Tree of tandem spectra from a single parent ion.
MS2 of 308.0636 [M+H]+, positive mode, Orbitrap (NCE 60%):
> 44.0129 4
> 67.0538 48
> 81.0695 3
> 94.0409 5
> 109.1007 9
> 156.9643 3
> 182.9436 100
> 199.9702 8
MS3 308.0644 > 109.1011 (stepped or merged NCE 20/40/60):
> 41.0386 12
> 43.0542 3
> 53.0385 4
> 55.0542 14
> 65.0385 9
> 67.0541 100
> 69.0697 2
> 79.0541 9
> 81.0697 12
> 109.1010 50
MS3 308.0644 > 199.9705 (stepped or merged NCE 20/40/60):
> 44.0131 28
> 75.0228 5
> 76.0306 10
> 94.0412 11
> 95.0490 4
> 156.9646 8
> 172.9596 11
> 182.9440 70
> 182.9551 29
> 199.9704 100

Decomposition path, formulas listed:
C15H19BrNO+ -(C7H6BrNO)-> C8H13+
C15H19BrNO+ -(C8H12)-> C7H7BrNO+
{"formula": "C15H18BrNO", "smiles": "O=C(NCCC1=CCCCC1)c1ccccc1Br"}
